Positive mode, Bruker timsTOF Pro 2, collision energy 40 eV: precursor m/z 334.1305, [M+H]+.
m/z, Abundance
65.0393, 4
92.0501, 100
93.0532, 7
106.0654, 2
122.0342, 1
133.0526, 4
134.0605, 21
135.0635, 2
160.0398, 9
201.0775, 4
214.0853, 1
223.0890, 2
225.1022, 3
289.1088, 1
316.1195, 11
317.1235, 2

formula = C18H15N5O2
smiles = Cc1ccc2oc(C(=O)Nc3ccn(Cc4cccnc4)n3)cc2n1
